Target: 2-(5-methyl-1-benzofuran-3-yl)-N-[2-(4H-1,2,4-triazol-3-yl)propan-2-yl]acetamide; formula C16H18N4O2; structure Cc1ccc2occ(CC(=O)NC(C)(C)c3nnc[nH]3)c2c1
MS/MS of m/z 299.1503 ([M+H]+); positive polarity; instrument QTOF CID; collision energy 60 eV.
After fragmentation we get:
abundant [over 30%]: 82.0398, 110.0716 [C5H8N3+], 145.0652 [C10H9O+] | less abundant [5 to 30%]: 68.0492 [C4H6N+], 83.0604, 91.0540 [C7H7+], 115.0544 [C9H7+], 117.0703 [C9H9+]
CCS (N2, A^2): 169.7
